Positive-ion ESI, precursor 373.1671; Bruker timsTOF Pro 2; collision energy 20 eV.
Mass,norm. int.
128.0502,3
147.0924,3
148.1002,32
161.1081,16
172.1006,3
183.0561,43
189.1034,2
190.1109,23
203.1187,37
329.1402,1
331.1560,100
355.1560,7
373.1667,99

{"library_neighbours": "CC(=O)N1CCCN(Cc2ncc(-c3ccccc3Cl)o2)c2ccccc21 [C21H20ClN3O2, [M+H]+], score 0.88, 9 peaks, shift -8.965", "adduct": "[M+H]+", "formula": "C22H20N4O2", "precursor_ion": "C22H21N4O2+", "fragments": "331.1560 C20H19N4O+; 203.1187 C12H15N2O+; 190.1109 C11H14N2O+; 183.0561 C11H7N2O+; 148.1002 C9H12N2+", "smiles": "CC(=O)N1CCCN(Cc2ncc(-c3ccc(C#N)cc3)o2)c2ccccc21"}
